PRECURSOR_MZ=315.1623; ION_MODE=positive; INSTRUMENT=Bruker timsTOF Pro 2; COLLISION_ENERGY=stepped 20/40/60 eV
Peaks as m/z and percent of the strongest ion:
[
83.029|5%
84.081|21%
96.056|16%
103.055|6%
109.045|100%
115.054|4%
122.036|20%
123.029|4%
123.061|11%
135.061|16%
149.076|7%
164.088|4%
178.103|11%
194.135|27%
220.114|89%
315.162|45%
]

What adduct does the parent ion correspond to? [M+H]+
So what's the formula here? C17H19FN4O
What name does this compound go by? 2-[(4-fluorophenyl)methyl]-2-methyl-N-(pyridazin-4-yl)pyrrolidine-1-carboxamide
Putative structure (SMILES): CC1(Cc2ccc(F)cc2)CCCN1C(=O)Nc1ccnnc1
